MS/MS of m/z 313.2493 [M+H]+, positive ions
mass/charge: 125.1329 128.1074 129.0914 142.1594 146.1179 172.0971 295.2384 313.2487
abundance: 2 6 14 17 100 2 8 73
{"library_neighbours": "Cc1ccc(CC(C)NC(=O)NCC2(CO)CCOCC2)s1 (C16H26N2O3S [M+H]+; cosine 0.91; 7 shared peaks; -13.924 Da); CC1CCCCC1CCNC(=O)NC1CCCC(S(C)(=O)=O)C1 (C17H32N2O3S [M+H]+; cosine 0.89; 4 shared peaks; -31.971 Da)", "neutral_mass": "312.2413", "formula": "C17H32N2O3", "fragments": "295.2384 C17H31N2O2+; 146.1179 C7H16NO2+; 142.1594 C9H20N+; 129.0914 C7H13O2+; 128.1074 C7H14NO+", "rdbe": "3", "smiles": "O1CCC(CO)(CNC(=O)NCC2(CC)CCCCC2)CC1", "instrument": "Bruker timsTOF Pro 2", "collision_energy": "20 eV", "ccs": "182.8"}
